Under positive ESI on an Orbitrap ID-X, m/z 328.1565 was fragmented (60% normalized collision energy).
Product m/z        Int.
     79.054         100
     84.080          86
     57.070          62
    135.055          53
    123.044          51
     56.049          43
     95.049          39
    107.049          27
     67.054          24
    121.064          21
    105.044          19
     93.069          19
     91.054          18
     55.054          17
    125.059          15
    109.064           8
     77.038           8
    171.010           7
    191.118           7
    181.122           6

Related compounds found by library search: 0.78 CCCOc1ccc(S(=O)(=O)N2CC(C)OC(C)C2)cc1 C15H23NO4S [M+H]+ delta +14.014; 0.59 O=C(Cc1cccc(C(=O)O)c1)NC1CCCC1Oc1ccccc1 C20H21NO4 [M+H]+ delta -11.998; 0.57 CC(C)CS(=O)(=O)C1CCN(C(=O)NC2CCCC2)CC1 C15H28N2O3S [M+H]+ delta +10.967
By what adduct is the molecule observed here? [M+H]+
Candidate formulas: C13H23F2NO6 (-0.4 ppm), C11H26ClN5O2S (-1.1 ppm), C9H20ClF2N9 (-1.8 ppm), C16H25NO4S (-3.7 ppm), C12H21N7O2S (+4.5 ppm); 19 CHNOPSFCl formulas within 5 ppm
Proposed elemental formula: C16H25NO4S
Identify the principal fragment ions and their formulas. 84.080 C5H10N+; 79.054 C6H7+; 57.070 C4H9+
Canonical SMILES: CCCCOc1ccc(S(=O)(=O)NCC2CCCO2)cc1C
